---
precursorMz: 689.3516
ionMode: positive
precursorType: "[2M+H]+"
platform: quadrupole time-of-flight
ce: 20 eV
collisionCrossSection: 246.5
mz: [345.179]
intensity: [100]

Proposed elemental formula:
C17H23F3N2O2
